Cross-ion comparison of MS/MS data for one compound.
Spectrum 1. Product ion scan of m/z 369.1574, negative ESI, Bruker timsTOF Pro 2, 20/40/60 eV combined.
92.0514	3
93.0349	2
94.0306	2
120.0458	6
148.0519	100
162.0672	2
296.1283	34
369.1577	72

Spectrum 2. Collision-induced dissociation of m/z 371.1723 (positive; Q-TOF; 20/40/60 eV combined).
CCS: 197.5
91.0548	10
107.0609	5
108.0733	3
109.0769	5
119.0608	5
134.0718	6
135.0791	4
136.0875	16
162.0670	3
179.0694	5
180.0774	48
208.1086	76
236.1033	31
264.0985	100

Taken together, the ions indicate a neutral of 370.1647 from 369.1574 as [M-H]-; 370.1650 from 371.1723 as [M+H]+.
Candidate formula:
C19H22N4O4
Can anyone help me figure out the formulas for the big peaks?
from the [M-H]- precursor, 148.0519 C7H6N3O-; 120.0458 C7H6NO-
Which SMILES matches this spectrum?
O=C(OCC)N1CCc2nn(CC(=O)NCc3ccccc3)c(=O)cc2C1
